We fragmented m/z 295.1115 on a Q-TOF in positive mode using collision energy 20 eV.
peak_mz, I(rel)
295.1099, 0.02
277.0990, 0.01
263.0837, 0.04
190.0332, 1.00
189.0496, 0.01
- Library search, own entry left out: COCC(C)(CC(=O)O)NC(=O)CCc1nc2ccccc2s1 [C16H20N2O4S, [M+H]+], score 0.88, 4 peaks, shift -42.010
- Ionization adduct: [M+H]+
- Elemental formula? C14H18N2O3S
- Give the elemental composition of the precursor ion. C14H19N2O3S+
- Best-matching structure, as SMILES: c1(-c2ccc(C)s2)c[nH]cc1C(=O)NC(CO)COC
